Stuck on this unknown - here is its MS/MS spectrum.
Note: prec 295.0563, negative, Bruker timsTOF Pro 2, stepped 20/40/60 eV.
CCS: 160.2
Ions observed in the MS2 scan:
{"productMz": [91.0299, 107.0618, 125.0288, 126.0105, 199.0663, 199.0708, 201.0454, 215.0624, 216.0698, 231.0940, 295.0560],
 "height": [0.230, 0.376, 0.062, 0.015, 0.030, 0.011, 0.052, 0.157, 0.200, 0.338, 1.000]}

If [M-H]- is correct, the neutral compound is 295.0563 + 1.0073 = 296.0636 Da.
Filtering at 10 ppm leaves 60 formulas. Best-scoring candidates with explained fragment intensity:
C14H17O3PS -0.1 ppm, 100%
C13H13FN2O3S +1.6 ppm, 100%
C10H14F2N2O4S -2.2 ppm, 100%
Tied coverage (C13H13FN2O3S / C14H17O3PS). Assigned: C13H13FN2O3S | +1.6 ppm | RDBE 8
Proposed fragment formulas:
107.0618 C6H7N2-, loss of C7H5FO3S
91.0299 C5H3N2-, loss of C8H9FO3S
Pieces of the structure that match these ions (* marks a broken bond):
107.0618 *Nc1cccc(C)n1
91.0299 *Nc1cccc(*)n1
These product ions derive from COc1ccc(F)cc1S(=O)(=O)Nc1cccc(C)n1, molecular formula C13H13FN2O3S.
